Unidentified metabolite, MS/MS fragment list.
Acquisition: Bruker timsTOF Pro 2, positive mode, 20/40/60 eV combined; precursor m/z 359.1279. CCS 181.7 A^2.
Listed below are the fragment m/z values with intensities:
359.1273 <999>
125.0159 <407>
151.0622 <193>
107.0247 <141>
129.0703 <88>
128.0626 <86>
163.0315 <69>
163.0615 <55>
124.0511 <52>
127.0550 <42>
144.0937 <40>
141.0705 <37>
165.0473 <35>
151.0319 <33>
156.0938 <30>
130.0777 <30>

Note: [M+H]+ assumed; M = 359.1279 - 1.0073 = 358.1206 Da.
Formula: C18H19ClN4O2, +2.7 ppm, RDBE 11 (one of 95 candidates at 10 ppm).
Formulas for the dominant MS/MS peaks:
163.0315 C10H8Cl+, loss of C8H12N4O2
151.0622 C6H7N4O+, loss of C12H13ClO
129.0703 C10H9+, loss of C8H11ClN4O2
128.0626 C10H8+, loss of C8H12ClN4O2
125.0159 C7H6Cl+, loss of C11H14N4O2; chlorobenzyl
Fragments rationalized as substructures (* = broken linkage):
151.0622 *Nc1ncnc2onc(C)c12
Everything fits C1CC(CNc2ncnc3onc(C)c23)(c2cccc(Cl)c2)CCO1, a C18H19ClN4O2 molecule.
